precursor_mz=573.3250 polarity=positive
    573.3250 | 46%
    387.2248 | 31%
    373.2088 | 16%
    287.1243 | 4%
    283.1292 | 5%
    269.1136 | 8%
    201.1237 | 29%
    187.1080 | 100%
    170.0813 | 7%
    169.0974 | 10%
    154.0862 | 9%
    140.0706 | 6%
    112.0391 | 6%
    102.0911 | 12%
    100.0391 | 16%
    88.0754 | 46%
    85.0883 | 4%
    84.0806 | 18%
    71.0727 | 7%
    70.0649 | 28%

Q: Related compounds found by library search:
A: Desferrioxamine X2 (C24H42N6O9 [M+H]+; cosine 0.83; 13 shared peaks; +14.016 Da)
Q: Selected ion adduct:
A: [M+H]+
Q: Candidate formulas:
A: C25H44N6O9 (+1.3 ppm), C34H44N4O2S (-1.4 ppm), C20H49N10O3PS2 (+1.6 ppm), C20H45ClN10O7 (+2.8 ppm), C22H47F2N8O3PS (-3.5 ppm); 140 CHNOPSFCl formulas within 5 ppm
Q: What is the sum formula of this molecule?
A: C25H44N6O9
Q: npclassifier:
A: Amino acids and Peptides > Oligopeptides > Cyclic peptides
Q: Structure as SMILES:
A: ON1CCCCNC(=O)CCC(=O)N(O)CCCCCNC(=O)CCC(=O)N(O)CCCCNC(=O)CCC1=O
Q: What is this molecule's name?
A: Desferrioxamine X1
Q: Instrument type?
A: Orbitrap ID-X
Q: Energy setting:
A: merged NCE 20/30/60
